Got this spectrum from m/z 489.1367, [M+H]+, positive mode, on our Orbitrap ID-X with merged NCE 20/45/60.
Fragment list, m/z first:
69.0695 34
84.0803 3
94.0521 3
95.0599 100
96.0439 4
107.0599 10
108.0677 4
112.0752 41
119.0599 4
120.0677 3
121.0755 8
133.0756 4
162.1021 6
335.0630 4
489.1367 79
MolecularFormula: C21H24N6O4S2. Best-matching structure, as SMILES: O=C(c1nnc(-c2csc(S(=O)(=O)N3CCN(c4ccccn4)CC3)c2)o1)N1CCCCC1. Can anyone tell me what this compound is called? 1-({4-[5-(PIPERIDINE-1-CARBONYL)-1,3,4-OXADIAZOL-2-YL]THIOPHEN-2-YL}SULFONYL)-4-(PYRIDIN-2-YL)PIPERAZINE.
